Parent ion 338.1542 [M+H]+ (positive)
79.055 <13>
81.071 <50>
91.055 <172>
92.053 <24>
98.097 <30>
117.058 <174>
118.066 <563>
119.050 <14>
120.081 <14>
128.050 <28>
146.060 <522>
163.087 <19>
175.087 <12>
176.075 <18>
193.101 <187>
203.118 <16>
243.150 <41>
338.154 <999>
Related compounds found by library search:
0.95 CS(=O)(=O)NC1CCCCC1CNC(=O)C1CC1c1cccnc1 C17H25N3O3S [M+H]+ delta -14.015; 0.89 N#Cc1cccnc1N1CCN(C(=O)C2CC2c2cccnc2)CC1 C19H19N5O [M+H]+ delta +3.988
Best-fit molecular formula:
C16H23N3O3S
PRECURSOR_FORMULA:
C16H24N3O3S+
Annotation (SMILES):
CS(=O)(=O)NC1CCCC1CNC(=O)C1CC1c1cccnc1
Instrument:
Bruker timsTOF Pro 2
Collision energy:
20/40/60 eV combined
